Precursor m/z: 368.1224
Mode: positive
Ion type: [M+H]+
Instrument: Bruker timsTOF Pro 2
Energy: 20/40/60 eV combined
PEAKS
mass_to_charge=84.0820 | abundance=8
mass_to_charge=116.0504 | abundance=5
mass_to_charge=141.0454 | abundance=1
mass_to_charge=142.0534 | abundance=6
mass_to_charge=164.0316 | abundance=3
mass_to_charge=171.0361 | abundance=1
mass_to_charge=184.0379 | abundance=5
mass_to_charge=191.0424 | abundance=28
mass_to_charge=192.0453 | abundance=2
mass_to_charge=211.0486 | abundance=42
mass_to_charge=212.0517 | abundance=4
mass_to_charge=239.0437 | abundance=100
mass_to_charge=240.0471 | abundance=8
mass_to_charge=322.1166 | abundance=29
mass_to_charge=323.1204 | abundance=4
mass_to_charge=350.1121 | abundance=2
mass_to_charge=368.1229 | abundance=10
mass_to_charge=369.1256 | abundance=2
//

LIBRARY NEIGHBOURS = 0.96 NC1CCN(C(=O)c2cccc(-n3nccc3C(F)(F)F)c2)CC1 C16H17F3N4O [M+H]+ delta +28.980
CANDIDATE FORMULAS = C17H16F3N3O3 (+2.0 ppm), C19H17N3O5 (-4.6 ppm), C18H23FNO2PS (-5.4 ppm); 106 CHNOPSFCl formulas within 10 ppm
FORMULA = C17H16F3N3O3
SMILES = O=C(O)C1CCCCN1C(=O)c1cccc(-n2ccc(C(F)(F)F)n2)c1
